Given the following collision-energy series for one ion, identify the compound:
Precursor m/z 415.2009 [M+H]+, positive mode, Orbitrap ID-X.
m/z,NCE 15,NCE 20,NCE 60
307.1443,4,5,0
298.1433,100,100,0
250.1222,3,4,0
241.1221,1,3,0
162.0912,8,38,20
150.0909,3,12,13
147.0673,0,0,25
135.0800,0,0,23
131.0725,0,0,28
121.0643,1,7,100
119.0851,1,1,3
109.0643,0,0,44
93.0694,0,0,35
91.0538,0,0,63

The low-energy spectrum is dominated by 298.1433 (C18H20NO3+), the high-energy spectrum by 121.0643 (C8H9O+).
fragments: 298.1433 C18H20NO3+, 162.0912 C10H12NO+, 150.0909 C9H12NO+, 147.0673 C9H9NO+, 135.0800 C9H11O+, 131.0725 C9H9N+, 121.0643 C8H9O+, 109.0643 C7H9O+
formula: C26H26N2O3
name: N-[2-(1H-indol-3-yl)-2-(4-methoxyphenyl)ethyl]-2-(3-methylphenoxy)acetamide
smiles: COc1ccc(C(CNC(=O)COc2cccc(C)c2)c2c[nH]c3ccccc23)cc1
